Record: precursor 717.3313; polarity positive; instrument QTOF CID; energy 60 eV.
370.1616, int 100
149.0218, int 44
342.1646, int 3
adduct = [2M+Na]+
formula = C17H24F3NO3
precursor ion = C34H48F6N2NaO6+
groups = carboxylic acid; amide; pyrrolidine; trifluoromethyl
name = 1-{2-[(2S,4S)-4-cyclohexyl-2-(trifluoromethyl)pyrrolidin-1-yl]-2-oxoethyl}cyclopropane-1-carboxylic acid
smiles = O=C(CC1(C(=O)O)CC1)N1CC(C2CCCCC2)CC1C(F)(F)F
